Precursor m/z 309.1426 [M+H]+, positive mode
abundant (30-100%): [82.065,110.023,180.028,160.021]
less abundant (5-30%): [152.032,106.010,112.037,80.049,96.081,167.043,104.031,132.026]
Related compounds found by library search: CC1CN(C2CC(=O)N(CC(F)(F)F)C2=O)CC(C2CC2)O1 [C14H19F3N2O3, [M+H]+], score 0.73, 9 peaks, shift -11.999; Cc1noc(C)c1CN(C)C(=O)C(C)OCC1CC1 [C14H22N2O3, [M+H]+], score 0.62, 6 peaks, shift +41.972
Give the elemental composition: C13H19F3N2O3
MS2 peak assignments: 180.028 C6H5F3NO2+; 110.023 C5H4NO2+; 82.065 C5H8N+
The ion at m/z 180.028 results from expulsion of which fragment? C7H15NO
Proposed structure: COC1CN(C2CC(=O)N(CC(F)(F)F)C2=O)CCC1C
Give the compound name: 3-(3-methoxy-4-methylpiperidin-1-yl)-1-(2,2,2-trifluoroethyl)pyrrolidine-2,5-dione
MS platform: Bruker timsTOF Pro 2
Collision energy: 60 eV
Collision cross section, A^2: 163.5
